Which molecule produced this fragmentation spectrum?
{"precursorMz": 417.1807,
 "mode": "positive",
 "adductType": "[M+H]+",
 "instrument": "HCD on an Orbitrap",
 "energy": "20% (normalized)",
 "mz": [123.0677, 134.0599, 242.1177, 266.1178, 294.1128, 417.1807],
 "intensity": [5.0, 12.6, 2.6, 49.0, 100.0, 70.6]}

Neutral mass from [M+H]+: 417.1807 - 1.0073 = 416.1734 Da.
74 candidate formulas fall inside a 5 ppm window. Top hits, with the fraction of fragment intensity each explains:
C25H24N2O4 -0.4 ppm, 100%
C15H22F2N8O4 +0.5 ppm, 100%
C20H25ClN6O2 +1.6 ppm, 100%
Parsimony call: C25H24N2O4 (-0.4 ppm, RDBE 15) beats C15H22F2N8O4, which covers the fragments equally but needs more heteroatom kinds.
Given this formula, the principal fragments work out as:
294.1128 C18H16NO3+, loss of C7H9NO
266.1178 C17H16NO2+, loss of C8H9NO2
134.0599 C8H8NO+, loss of C17H17NO3
123.0677 C7H9NO+, loss of C18H16NO3
Bond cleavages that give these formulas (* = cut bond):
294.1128 *C1=CC(c2cccc(OC)c2)N(c2ccc(OC)cc2)C1=O
266.1178 *C(=CC(*)c1cccc(OC)c1)Nc1ccc(OC)cc1
123.0677 *Nc1ccc(OC)cc1
The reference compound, COc1ccc(NC2=CC(c3cccc(OC)c3)N(c3ccc(OC)cc3)C2=O)cc1, has the formula C25H24N2O4.
